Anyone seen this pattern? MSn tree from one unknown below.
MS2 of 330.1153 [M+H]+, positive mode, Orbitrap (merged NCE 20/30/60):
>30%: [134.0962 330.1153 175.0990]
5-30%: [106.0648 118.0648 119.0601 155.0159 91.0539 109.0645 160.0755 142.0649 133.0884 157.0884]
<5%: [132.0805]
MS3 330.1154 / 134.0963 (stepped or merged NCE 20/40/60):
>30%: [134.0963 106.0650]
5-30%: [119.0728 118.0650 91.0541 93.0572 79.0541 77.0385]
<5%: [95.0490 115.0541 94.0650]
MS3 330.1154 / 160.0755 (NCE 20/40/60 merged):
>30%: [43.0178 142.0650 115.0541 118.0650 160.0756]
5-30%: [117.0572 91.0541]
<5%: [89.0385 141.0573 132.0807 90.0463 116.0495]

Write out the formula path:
C18H20NO3S+, minus C9H8O3S gives C9H12N+
C18H20NO3S+, minus C8H10O2S gives C10H10NO+
formula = C18H19NO3S
smiles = Cc1ccc(S(=O)(=O)CC(=O)N2c3ccccc3CC2C)cc1
